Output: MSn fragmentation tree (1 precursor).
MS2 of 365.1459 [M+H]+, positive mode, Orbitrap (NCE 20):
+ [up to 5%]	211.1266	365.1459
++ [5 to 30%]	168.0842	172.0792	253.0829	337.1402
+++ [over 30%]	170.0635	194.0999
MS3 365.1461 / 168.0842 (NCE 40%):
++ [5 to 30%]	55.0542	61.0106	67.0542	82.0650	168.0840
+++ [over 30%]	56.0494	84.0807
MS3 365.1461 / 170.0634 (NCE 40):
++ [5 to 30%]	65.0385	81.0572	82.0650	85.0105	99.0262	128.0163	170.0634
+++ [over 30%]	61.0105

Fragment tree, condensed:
C17H25N4OS2+, minus C8H11N3OS gives C9H14NS+
formula: C17H24N4OS2
smiles: CCCc1nnsc1C(=O)NCCN1CCC(c2cccs2)CC1
